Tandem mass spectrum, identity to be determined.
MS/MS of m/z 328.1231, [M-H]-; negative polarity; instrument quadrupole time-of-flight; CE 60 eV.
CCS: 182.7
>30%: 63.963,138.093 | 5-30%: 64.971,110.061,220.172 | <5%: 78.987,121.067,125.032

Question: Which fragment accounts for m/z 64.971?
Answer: HO2S-
Question: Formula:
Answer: C15H23NO5S
Question: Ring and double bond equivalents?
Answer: 5
Question: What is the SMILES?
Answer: O=C(O)C1(C(=O)NCC2CCS(=O)(=O)CC2)CC2(CCC2)C1
